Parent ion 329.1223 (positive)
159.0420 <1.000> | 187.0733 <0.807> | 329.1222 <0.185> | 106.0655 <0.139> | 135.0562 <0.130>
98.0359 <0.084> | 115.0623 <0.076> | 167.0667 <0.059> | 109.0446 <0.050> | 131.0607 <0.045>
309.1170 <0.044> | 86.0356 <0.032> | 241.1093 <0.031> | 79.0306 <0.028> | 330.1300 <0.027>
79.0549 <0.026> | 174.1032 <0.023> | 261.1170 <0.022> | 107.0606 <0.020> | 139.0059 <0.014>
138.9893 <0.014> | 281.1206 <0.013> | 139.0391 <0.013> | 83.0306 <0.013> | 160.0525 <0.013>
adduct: [M+H]+
neutral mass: 328.1147
formula: C14H15F3N4O2
fragments: 187.0733 C10H10F3+, 167.0667 C10H9F2+, 115.0623 C3H7N4O+
groups: amide, benzene ring, trifluoromethyl
smiles: CC(C)(C(=O)NCc1n[nH]c(=O)[nH]1)c1cccc(C(F)(F)F)c1
instrument: Bruker timsTOF Pro 2
collision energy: 20/40/60 eV combined
ccs: 177.8
